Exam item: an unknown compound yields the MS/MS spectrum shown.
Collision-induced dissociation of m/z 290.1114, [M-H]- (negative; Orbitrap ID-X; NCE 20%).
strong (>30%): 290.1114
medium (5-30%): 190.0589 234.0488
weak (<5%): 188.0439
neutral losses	C5H8O2 (a Boc group, as isobutene + CO2) to 190.0589
formula	C12H16F3N3O2
smiles	CC(C)(C)OC(=O)N1CCc2c(C(F)(F)F)n[nH]c2C1
